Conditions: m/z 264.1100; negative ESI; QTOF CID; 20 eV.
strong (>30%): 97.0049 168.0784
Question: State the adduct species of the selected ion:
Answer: [M-H]-
Question: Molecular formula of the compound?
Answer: C11H15N5O3
Question: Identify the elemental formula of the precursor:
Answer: C11H14N5O3-
Question: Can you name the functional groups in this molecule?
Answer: urea
Question: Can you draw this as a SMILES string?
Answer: n1c(C)noc1CNC(=O)Nc1cc(C(C)C)on1
Question: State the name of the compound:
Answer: 1-[(3-methyl-1,2,4-oxadiazol-5-yl)methyl]-3-[5-(propan-2-yl)-1,2-oxazol-3-yl]urea
